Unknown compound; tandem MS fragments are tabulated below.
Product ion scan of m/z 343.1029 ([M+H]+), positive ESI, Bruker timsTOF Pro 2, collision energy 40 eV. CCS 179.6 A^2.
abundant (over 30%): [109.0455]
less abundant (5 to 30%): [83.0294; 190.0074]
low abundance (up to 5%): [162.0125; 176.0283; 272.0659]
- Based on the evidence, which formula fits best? C17H15FN4OS
- Tentative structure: CCN(Cc1cccc(F)c1)C(=O)c1csc(-c2cnccn2)n1
